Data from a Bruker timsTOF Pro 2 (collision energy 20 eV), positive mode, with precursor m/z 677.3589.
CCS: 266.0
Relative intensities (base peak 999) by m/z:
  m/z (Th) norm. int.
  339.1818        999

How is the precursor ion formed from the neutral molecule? [2M+H]+
Calc. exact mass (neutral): 338.1743
Molecular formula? C19H22N4O2
Give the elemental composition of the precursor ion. C38H45N8O4+
Equivalents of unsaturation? 11
